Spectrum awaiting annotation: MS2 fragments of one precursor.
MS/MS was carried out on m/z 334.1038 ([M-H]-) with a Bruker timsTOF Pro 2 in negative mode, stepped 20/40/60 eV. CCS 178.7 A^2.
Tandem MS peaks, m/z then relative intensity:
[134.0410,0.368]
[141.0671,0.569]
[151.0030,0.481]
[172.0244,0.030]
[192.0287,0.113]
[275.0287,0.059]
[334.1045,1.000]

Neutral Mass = 335.1104
Precursor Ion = C16H17FN3O2S-
Fragments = 192.0287 C10H7FNS-, 141.0671 C6H9N2O2-
Formula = C16H18FN3O2S
Rdbe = 9
Groups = amide; benzene ring; thiazole; aryl fluoride
Smiles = CC(C)NC(=O)CNC(=O)c1csc(Cc2ccccc2F)n1
